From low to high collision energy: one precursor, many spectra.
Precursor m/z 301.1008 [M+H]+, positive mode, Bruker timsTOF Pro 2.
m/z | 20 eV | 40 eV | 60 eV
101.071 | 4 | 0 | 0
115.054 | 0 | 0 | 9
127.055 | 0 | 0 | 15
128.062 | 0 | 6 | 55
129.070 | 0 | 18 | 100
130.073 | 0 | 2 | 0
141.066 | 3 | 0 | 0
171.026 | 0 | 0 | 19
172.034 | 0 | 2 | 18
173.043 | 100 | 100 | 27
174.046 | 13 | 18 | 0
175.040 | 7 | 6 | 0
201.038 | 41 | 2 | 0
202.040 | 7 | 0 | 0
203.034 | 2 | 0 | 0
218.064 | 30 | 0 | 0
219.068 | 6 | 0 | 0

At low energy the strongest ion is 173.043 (C11H9S+), but at high energy 129.070 (C10H9+) outgrows it.
{"fragments": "218.064 C12H12NOS+; 201.038 C12H9OS+; 173.043 C11H9S+; 172.034 C11H8S+; 171.026 C11H7S+; 129.070 C10H9+; 128.062 C10H8+; 127.055 C10H7+", "formula": "C16H16N2O2S", "smiles": "C=CCNC(=O)NC(=O)CSc1ccc2ccccc2c1"}
